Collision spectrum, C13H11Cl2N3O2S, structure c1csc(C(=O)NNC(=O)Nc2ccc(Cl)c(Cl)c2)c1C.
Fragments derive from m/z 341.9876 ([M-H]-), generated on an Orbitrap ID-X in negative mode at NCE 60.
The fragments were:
97.0111;100 "C5H5S-", 57.0088;65 "CHN2O-", 155.0277;64, 41.9980;14 "CNO-", 70.9955;3
